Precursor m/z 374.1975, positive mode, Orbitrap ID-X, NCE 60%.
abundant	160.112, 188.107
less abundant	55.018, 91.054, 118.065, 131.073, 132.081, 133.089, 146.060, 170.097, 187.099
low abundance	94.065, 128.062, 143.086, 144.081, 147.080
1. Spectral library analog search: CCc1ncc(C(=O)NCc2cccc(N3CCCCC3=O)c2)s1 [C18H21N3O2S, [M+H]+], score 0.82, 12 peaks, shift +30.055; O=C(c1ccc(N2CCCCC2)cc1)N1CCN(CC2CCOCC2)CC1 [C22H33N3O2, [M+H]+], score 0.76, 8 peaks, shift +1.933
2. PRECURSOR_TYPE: [M+H]+
3. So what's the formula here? C22H23N5O
4. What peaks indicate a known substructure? 91.054 = benzyl/tropylium
5. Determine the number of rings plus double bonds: 14
6. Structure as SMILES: Cc1nc(NCc2cccc(N3CCCCC3=O)c2)cc(-c2ccccn2)n1
